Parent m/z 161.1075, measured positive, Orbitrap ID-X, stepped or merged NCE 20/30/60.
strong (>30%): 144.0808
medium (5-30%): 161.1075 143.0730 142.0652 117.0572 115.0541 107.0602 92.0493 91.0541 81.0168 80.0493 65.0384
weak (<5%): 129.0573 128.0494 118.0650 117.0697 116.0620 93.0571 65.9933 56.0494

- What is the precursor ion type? [M+H]+
- Write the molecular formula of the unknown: C10H12N2
- Please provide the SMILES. C1=CCC(c2cccnc2)NC1
- Name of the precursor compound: Anatabine
